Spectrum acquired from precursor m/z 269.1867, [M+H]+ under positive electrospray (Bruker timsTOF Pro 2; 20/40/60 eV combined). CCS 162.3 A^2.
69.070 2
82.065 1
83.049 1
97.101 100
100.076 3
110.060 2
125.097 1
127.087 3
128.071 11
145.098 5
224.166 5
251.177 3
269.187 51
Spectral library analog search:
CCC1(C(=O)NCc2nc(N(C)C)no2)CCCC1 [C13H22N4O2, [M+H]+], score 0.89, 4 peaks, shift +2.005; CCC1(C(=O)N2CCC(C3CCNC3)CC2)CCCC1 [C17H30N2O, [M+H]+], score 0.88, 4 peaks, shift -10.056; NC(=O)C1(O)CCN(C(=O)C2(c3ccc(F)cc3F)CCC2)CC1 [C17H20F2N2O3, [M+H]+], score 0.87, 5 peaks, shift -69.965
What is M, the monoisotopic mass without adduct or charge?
268.1787
Formulas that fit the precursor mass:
C7H24N8OS (+0.2 ppm), C14H24N2O3 (+2.7 ppm), C12H21FN6 (-6.5 ppm), C14H24F4 (-7.4 ppm), C14H27ClF2 (+9.3 ppm); 10 CHNOPSFCl formulas within 10 ppm
Formula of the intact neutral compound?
C14H24N2O3
What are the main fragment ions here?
251.177 C14H23N2O2+, 224.166 C13H22NO2+, 145.098 C6H13N2O2+, 128.071 C6H10NO2+, 97.101 C7H13+
Report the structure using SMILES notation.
CCC1(C(=O)NCC2CCC(C(N)=O)O2)CCCC1
